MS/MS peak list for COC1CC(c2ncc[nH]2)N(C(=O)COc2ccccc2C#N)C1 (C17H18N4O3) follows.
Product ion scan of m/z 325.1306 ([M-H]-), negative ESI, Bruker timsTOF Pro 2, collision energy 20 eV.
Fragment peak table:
ABUNDANT (above 30% of base peak) at m/z 118.030 [C7H4NO-].
LESS ABUNDANT (5-30%) at m/z 185.035 [C10H5N2O2-] 175.051 [C9H7N2O2-].
LOW ABUNDANCE (below 5%) at m/z 293.103 [C16H13N4O2-] 185.040 250.096 [C15H12N3O-].
